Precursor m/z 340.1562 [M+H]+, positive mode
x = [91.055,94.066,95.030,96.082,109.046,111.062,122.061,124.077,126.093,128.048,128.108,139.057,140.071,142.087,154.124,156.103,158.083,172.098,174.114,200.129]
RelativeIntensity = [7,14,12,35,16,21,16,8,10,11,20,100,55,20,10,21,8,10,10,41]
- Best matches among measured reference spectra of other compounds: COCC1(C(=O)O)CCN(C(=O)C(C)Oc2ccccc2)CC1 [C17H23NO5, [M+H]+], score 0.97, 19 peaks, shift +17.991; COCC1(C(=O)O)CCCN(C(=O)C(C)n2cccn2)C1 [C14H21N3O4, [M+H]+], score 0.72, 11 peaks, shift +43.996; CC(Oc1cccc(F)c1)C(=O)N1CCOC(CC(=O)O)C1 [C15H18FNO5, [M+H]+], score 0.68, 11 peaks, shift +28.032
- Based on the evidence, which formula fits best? C17H22FNO5
- Motif-indicating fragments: 109.046 = fluorobenzyl
- SMILES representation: COCC1(C(=O)O)CCN(C(=O)C(C)Oc2cccc(F)c2)CC1
- Identify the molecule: 1-[2-(3-fluorophenoxy)propanoyl]-4-(methoxymethyl)piperidine-4-carboxylic acid
- Which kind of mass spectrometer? Bruker timsTOF Pro 2
- CE: 40 eV
- Collision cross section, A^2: 178.8
